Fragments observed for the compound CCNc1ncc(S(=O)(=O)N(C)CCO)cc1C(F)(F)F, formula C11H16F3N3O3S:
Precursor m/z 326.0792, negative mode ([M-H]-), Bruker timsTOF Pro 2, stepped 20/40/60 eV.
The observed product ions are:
low, below 5%: 171.0740 [C8H9F2N2-]
mid, 5-30%: 173.0336 [C7H4F3N2-]	189.0283	235.0353 [C8H9F2N2O2S-]	252.0188 [C8H7F3N2O2S-]	306.0731 [C11H14F2N3O3S-]
high, above 30% of base peak: 188.0565	326.0783 [C11H15F3N3O3S-]
